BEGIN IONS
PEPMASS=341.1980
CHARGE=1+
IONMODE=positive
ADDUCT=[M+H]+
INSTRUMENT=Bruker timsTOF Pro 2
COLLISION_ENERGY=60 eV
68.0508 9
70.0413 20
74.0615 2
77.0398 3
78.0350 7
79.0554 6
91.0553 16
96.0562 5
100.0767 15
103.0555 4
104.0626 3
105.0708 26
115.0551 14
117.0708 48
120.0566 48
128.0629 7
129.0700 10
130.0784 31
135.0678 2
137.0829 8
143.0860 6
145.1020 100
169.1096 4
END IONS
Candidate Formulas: C14H27F3N4S (-0.4 ppm), C10H26FN8O2P (+2.0 ppm), C19H24N4O2 (+2.3 ppm); 37 CHNOPSFCl formulas within 10 ppm
Formula: C19H24N4O2
Fragments: 145.1020 C11H13+, 130.0784 C10H10+, 120.0566 C6H6N3+, 117.0708 C9H9+, 105.0708 C8H9+
Smiles: COC1CC(c2ncn[nH]2)N(C(=O)Cc2ccc3c(c2)CCCC3)C1
